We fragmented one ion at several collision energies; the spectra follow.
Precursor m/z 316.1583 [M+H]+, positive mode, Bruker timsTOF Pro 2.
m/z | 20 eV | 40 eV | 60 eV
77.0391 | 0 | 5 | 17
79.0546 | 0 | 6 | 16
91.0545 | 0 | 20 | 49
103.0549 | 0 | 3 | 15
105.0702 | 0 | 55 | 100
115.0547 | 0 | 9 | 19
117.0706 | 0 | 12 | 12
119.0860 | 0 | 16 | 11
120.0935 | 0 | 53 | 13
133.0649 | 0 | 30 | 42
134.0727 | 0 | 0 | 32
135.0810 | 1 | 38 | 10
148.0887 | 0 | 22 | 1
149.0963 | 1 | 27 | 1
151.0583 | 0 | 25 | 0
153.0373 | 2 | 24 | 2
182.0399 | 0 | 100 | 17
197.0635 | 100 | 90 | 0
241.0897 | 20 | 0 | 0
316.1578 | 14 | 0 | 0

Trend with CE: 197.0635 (C10H13O2S+) dominant early, 105.0702 (C8H9+) dominant late.
- What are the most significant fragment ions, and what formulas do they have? 241.0897 C12H17O3S+, 197.0635 C10H13O2S+, 182.0399 C9H10O2S+, 153.0373 C8H9OS+, 151.0583 C9H11S+, 149.0963 C10H13O+, 148.0887 C10H12O+, 135.0810 C9H11O+
- Molecular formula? C15H25NO4S
- Can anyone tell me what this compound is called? 2-ethoxy-N-(3-hydroxypropyl)-4-methyl-5-(propan-2-yl)benzene-1-sulfonamide
- Proposed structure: CCOc1cc(C)c(C(C)C)cc1S(=O)(=O)NCCCO
